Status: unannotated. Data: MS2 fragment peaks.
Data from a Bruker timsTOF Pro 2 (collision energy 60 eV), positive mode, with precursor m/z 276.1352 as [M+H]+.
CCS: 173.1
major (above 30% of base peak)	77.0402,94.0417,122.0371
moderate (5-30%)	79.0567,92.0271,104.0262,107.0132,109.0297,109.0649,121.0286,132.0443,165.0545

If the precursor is [M+H]+, then M = 276.1352 - 1.0073 = 275.1279 Da.
Even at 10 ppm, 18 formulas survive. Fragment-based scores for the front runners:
C14H17N3O3 +3.4 ppm, 96%
C9H18ClN7O +6.5 ppm, 93%
C8H18N7O2P +7.1 ppm, 96%
Equal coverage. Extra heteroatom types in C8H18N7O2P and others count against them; C14H17N3O3 stands (+3.4 ppm, RDBE 8).
Major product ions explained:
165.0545 C9H9O3+, loss of C5H9N3
122.0371 C5H4N3O+, loss of C9H14O2
121.0286 C7H5O2+, loss of C7H13N3O
94.0417 C4H4N3+, loss of C10H14O3
77.0402 C6H5+, loss of C8H13N3O3; phenyl
Substructure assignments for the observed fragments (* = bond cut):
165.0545 *C(=O)c1ccc(OC)c(OC)c1
122.0371 *Cn1cc(NC(*)=O)cn1
94.0417 *Cn1cc(N*)cn1
Annotation: CCn1cc(NC(=O)c2ccc(OC)c(OC)c2)cn1, C14H17N3O3
